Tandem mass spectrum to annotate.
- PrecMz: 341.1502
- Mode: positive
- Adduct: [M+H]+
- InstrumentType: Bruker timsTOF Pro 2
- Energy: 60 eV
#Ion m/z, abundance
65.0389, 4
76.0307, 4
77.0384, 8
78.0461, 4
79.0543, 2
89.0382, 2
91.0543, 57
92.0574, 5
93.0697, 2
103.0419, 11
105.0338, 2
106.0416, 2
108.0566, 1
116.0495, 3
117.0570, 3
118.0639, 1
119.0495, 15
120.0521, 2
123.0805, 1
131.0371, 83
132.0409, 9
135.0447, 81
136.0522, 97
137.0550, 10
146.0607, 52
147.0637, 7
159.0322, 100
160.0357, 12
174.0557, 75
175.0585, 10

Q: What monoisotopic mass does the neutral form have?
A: 340.1423
Q: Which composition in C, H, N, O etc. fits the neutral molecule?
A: C19H20N2O4
Q: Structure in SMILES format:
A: COc1ccc2[nH]cc(C(=O)NCc3cccc(OC)c3OC)c2c1
